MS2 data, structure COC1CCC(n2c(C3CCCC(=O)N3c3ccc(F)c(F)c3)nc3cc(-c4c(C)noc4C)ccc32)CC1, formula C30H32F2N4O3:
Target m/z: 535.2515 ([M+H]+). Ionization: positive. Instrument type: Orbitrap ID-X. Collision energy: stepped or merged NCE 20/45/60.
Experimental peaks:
m=79.0541;h=77 <C6H7+>
m=81.0698;h=514 <C6H9+>
m=113.0961;h=76 <C7H13O+>
m=143.0303;h=1000
m=187.0568;h=199
m=240.1139;h=27
m=252.1139;h=56
m=266.1297;h=40
m=294.1244;h=122
m=535.2531;h=48 <C30H33F2N4O3+>
